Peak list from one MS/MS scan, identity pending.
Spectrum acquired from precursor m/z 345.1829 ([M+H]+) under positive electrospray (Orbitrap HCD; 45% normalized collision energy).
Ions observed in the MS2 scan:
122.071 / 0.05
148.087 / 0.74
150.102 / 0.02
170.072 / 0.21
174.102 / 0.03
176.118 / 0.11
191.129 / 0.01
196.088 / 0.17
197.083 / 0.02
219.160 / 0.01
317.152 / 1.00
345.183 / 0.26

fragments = 317.152 C15H18FN6O+, 196.088 C9H11FN3O+, 176.118 C10H14N3+, 170.072 C7H9FN3O+, 148.087 C8H10N3+
formula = C17H21FN6O
name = 2-[4-(6-cyclobutylpyrimidin-4-yl)piperazin-1-yl]-5-fluoro-6-methyl-3,4-dihydropyrimidin-4-one
smiles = Cc1nc(N2CCN(c3cc(C4CCC4)ncn3)CC2)[nH]c(=O)c1F
